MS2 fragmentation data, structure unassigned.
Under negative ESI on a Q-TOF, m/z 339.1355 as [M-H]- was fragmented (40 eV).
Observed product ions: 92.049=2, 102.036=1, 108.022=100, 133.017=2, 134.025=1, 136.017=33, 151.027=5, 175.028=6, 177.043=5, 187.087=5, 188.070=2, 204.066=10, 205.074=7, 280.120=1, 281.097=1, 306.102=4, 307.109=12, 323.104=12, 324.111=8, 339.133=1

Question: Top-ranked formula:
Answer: C19H20N2O4
Question: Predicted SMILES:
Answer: COc1cccc(C(=O)NC2CC(C)N(c3ccccc3)C2=O)c1O
